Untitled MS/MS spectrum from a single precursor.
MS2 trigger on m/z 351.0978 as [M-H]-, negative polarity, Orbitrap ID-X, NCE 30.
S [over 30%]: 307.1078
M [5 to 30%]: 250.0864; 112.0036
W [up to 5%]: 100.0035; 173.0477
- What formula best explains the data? C19H16N2O5
- Annotation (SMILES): c12ccc(Oc3ccccc3)cc1c(C)nc(C(=O)NCC(=O)O)c2O
- Library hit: Roxadustat
